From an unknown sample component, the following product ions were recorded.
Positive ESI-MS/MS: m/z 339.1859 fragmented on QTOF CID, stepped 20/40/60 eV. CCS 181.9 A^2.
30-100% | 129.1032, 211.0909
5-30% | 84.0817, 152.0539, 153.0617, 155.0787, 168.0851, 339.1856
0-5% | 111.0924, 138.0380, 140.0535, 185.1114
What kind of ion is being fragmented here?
[M+H]+
Deduce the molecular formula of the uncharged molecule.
C16H26N4O2S
Structure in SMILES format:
CC(C)(C)c1csc(CCNC(=O)NC2CCCCNC2=O)n1
